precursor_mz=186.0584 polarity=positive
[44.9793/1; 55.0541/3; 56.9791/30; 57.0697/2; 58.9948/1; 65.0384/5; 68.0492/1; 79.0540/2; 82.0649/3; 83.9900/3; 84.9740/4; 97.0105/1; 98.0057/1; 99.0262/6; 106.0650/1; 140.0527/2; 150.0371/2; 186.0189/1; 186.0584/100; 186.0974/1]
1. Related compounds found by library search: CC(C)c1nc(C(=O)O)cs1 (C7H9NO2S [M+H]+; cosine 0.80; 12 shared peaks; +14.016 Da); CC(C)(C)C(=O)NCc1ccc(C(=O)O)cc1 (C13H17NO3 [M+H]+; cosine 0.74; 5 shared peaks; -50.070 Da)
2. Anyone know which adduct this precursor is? [M+H]+
3. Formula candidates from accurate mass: C8H11NO2S (+0.4 ppm), C6H5F2N5 (-1.0 ppm)
4. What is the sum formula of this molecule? C8H11NO2S
5. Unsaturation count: 4
6. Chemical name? 2-(2-methylpropyl)-1,3-thiazole-4-carboxylic acid
7. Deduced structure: CC(C)Cc1nc(C(=O)O)cs1
8. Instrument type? Orbitrap ID-X, MSn scans merged into one pseudo-MS2
9. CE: stepped or merged NCE 20/40/60
